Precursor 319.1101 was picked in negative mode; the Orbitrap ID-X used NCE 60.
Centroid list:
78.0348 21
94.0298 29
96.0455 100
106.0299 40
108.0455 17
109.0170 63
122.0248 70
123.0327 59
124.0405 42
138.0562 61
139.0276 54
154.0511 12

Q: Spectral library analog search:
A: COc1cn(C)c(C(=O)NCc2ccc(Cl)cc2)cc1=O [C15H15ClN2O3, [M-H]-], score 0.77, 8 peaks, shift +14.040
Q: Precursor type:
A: [M-H]-
Q: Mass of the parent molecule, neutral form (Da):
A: 320.1172
Q: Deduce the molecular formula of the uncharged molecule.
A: C16H17FN2O4
Q: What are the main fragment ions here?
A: 139.0276 C6H5NO3-; 138.0562 C7H8NO2-; 124.0405 C6H6NO2-; 123.0327 C6H5NO2-; 122.0248 C6H4NO2-; 109.0170 C5H3NO2-; 106.0299 C6H4NO-; 96.0455 C5H6NO-
Q: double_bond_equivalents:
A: 9
Q: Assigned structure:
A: c1c(CO)n(CC(=O)NCc2ccc(F)cc2)cc(OC)c1=O
